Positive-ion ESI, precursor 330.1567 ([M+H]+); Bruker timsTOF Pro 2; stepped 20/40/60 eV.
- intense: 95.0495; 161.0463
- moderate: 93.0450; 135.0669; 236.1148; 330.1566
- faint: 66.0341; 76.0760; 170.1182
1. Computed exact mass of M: 329.1488
2. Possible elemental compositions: C11H22F3N5OS (-0.9 ppm), C16H19N5O3 (+1.9 ppm), C14H24N3O4P (-3.1 ppm), C11H17F2N9O (-9.1 ppm); 40 CHNOPSFCl formulas within 10 ppm
3. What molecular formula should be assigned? C16H19N5O3
4. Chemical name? 3-(2-methoxyethyl)-3-[(5-methylfuran-2-yl)methyl]-1-{[1,2,4]triazolo[4,3-a]pyridin-3-yl}urea
5. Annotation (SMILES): COCCN(Cc1ccc(C)o1)C(=O)Nc1nnc2ccccn12
